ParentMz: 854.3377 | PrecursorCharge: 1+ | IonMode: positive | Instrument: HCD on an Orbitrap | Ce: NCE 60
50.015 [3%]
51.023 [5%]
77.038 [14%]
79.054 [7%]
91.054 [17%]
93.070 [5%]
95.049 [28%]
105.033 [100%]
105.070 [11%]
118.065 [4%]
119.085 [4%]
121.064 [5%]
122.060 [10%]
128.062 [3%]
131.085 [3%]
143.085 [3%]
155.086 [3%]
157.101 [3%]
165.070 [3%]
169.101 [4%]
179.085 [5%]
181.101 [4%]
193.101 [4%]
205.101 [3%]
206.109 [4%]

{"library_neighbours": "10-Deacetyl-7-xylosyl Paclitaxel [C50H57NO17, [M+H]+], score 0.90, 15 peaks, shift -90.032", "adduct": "[M+H]+", "formula": "C47H51NO14", "fragments": "105.033 C7H5O+; 95.049 C6H7O+; 91.054 C7H7+", "class": "Diterpenoids", "smiles": "C12(C)C(=O)C(OC(C)=O)C3=C(C)C(OC(=O)C(O)C(NC(=O)c4ccccc4)c4ccccc4)CC(O)(C(OC(=O)c4ccccc4)C1C1(OC(C)=O)COC1CC2O)C3(C)C", "main_genus": "Taxus"}
